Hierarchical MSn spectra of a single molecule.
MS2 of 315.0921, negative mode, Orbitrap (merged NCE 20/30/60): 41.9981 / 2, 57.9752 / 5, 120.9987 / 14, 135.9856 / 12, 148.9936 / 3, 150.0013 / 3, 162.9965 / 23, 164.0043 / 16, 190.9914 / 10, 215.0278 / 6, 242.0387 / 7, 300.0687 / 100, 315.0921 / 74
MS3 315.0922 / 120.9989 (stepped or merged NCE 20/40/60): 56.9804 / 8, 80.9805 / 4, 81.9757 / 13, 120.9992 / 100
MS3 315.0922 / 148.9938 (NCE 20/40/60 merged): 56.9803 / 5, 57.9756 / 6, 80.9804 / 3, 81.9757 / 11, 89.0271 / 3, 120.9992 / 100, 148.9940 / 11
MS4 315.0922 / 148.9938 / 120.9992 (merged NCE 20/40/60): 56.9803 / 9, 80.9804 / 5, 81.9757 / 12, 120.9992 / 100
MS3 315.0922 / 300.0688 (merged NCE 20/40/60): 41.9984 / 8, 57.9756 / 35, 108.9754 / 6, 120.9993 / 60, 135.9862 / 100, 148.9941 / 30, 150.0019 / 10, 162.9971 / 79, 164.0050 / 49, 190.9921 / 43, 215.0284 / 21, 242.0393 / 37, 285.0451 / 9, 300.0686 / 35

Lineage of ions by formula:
C15H15N4O2S-, minus C9H12N3O2 gives C6H3NS-
C15H15N4O2S-, minus C8H12N3O gives C7H3NOS-, minus CO gives C6H3NS-
C15H15N4O2S-, minus CH3 gives C14H12N4O2S-
{"adduct": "[M-H]-", "formula": "C15H16N4O2S", "smiles": "CCn1nc(C)cc1C(=O)Nc1nc2ccc(OC)cc2s1"}
